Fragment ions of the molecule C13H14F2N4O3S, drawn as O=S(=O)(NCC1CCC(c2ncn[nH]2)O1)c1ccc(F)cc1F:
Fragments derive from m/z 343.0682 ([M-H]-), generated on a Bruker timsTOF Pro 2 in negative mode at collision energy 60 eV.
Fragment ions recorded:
77.965 35 NO2S-
93.014 86
95.029 29 C6H4F-
104.013 10
108.056 86 C5H6N3-
113.020 100 C6H3F2-
171.988 51 C6H3FNO2S-
191.993 12 C6H4F2NO2S-
CCS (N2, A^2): 169.6
